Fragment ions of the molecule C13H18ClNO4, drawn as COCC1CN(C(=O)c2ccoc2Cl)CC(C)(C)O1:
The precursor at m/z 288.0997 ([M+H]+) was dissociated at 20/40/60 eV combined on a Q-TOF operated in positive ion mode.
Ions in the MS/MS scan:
288.100[37]
270.090[17]
256.074[21]
217.026[4]
128.974[100]
114.995[3]
110.097[3]
100.980[4]
86.964[17]
84.081[5]
72.985[11]
71.050[3]
Collision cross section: 158.5
